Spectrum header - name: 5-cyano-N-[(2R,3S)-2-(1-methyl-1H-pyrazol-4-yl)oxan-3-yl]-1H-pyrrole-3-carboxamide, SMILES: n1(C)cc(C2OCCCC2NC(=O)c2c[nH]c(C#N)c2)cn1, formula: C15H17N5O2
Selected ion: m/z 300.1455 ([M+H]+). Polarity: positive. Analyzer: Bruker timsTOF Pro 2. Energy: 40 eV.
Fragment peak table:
	95.0610=100% C5H7N2+
	165.1028=68% C9H13N2O+
	137.0718=43% C7H9N2O+
	119.0246=42% C6H3N2O+
	109.0764=22% C6H9N2+
	123.0564=9% C6H7N2O+
	83.0488=7% C5H7O+
	83.0606=6% C4H7N2+
	82.0656=5% C5H8N+
	121.0764=5% C7H9N2+
	100.0755=5% C5H10NO+
	91.0301=4% C5H3N2+
Collision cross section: 177.7
